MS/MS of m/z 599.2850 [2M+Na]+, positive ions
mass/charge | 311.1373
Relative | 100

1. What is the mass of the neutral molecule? 288.1474
2. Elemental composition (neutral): C16H20N2O3
3. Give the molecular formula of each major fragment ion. 311.1373 C16H20N2NaO3+
4. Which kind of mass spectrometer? Bruker timsTOF Pro 2
5. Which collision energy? 20 eV
6. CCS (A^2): 287.8
